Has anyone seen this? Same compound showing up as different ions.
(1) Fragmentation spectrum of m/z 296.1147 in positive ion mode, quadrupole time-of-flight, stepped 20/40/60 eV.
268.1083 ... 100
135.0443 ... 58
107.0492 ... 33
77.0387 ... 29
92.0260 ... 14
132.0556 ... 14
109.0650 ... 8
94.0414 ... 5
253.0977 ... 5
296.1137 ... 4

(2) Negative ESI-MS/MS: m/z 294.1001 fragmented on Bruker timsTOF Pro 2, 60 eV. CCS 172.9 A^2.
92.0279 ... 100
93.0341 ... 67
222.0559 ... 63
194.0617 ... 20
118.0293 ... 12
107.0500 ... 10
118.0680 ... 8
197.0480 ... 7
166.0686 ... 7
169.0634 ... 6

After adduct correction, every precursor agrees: 295.1074 from 296.1147 as [M+H]+, 295.1074 from 294.1001 as [M-H]-.
{"formula": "C15H13N5O2", "fragments": "from the [M-H]- precursor, 166.0686 C12H8N-; 107.0500 C7H7O-; 93.0341 C6H5O-", "smiles": "COc1cccc(C(=O)Nc2ccc(-c3nnn[nH]3)cc2)c1", "name": "3-methoxy-N-[4-(1H-1,2,3,4-tetrazol-5-yl)phenyl]benzamide"}
